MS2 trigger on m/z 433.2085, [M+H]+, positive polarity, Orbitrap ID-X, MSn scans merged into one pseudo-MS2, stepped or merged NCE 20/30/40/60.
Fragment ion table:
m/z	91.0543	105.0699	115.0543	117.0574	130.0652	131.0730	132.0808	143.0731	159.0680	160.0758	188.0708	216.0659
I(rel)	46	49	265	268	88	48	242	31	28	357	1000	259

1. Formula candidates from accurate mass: C20H34FN2O3PS (+0.1 ppm), C21H28N4O6 (+0.8 ppm), C19H30F2N4O3S (+1.3 ppm), C14H25F5N8O2 (-1.9 ppm), C20H23F3N8 (+3.3 ppm); 73 CHNOPSFCl formulas within 5 ppm
2. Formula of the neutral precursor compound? C21H28N4O6
3. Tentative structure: Cc1c(CC(=O)NCCCCC(NC(=O)C(C)N)C(=O)O)c(=O)oc2cc(N)ccc12
4. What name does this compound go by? D-Ala-Lys-AMCA
